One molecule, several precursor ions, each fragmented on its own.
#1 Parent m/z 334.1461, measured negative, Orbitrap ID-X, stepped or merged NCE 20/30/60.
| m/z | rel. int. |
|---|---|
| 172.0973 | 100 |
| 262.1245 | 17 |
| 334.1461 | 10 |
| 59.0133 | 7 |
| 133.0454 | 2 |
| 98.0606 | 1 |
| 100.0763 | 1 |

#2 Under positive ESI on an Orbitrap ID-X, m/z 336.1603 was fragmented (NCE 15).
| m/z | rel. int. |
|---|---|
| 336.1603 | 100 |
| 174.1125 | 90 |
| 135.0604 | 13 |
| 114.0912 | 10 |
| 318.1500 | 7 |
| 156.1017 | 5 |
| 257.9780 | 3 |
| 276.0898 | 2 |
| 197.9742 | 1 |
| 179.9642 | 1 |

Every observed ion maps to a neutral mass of 335.1534 from 334.1461 as [M-H]-; 335.1530 from 336.1603 as [M+H]+.
{"formula": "C18H22FNO4", "fragments": "from the [M+H]+ precursor, 318.1500 C18H21FNO3+; 174.1125 C8H16NO3+; 156.1017 C8H14NO2+; 135.0604 C9H8F+; 114.0912 C6H12NO+", "smiles": "C1CC(C(=O)N(CCC(=O)O)CC2CCCO2)c2ccc(F)cc21"}
